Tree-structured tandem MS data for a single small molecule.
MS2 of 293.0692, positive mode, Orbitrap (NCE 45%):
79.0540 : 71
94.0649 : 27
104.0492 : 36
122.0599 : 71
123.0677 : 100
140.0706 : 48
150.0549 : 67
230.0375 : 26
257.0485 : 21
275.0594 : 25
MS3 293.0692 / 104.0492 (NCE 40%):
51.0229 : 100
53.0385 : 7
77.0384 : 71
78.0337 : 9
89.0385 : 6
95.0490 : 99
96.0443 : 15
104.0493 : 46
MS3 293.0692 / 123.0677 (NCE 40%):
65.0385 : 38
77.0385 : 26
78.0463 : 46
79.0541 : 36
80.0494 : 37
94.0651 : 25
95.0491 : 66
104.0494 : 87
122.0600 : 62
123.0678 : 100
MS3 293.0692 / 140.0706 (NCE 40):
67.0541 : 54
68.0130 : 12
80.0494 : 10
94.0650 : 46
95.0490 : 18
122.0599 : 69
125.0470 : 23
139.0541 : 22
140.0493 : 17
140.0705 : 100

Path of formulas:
C14H14ClN2O3+, minus C7H8ClNO3 gives C7H6N+
1. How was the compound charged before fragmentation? [M+H]+
2. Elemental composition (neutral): C14H13ClN2O3
3. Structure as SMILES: c1(C(=O)Nc2ccc(Cl)cc2O)cc(CC)[nH]c(=O)c1
